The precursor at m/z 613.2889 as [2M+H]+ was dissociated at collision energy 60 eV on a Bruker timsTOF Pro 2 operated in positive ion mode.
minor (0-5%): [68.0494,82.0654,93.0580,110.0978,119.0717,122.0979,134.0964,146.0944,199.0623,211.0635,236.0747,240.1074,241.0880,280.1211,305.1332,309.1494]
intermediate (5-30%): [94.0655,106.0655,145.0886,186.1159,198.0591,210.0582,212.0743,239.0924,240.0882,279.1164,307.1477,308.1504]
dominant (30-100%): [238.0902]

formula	C16H22N2O2S
smiles	CCS(=O)(=O)c1ccc(N2CCC(N3CC=CC3)C2)cc1
